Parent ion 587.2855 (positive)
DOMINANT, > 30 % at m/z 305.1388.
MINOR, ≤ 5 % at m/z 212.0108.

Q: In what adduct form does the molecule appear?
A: [2M+Na]+
Q: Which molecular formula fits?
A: C16H18N4O
Q: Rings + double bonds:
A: 10
Q: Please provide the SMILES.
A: O=C(Cc1ccc(-n2cnnc2)cc1)N1CCC1C1CC1
Q: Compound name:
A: 1-(2-cyclopropylazetidin-1-yl)-2-[4-(4H-1,2,4-triazol-4-yl)phenyl]ethan-1-one
Q: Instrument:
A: Bruker timsTOF Pro 2
Q: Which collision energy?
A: 40 eV
Q: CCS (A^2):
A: 287.5
